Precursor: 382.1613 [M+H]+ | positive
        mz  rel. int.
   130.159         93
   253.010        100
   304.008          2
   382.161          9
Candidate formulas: C18H27N3O2S2 (-1.2 ppm), C16H21F2N7S (-1.8 ppm), C26H20FNO (+3.0 ppm), C11H25ClN9O2P (-4.5 ppm), C12H25Cl2N9O (-5.0 ppm); 44 CHNOPSFCl formulas within 5 ppm. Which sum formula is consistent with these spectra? C18H27N3O2S2. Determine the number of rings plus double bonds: 7. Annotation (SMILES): CCCCN(CCCC)C(=O)CSc1nc2sc(C)c(C)c2c(=O)[nH]1. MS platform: Orbitrap ID-X. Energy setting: 15% (normalized).
